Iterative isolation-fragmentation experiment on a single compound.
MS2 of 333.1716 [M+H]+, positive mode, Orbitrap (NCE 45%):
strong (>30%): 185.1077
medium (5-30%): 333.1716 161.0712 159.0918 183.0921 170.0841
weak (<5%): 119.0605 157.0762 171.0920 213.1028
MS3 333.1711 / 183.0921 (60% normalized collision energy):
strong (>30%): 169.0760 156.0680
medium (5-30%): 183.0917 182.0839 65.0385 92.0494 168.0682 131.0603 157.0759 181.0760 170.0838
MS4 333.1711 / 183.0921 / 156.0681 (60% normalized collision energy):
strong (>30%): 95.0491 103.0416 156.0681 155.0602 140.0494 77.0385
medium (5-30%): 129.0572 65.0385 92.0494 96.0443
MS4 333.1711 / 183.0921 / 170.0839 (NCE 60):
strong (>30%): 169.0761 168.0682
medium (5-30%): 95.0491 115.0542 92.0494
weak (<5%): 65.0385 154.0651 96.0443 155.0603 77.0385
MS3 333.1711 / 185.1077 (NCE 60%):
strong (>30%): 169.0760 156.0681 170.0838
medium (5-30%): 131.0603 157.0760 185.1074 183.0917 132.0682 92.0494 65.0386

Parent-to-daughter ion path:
C20H21N4O+, minus C8H10N2O gives C12H11N2+, minus C2H3 gives C10H8N2+
C20H21N4O+, minus C8H10N2O gives C12H11N2+, minus CH gives C11H10N2+
C20H21N4O+, minus C8H8N2O gives C12H13N2+
FORMULA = C20H20N4O
SMILES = Cc1ccc2oc(N3CCC(c4nc5ccccc5[nH]4)CC3)nc2c1
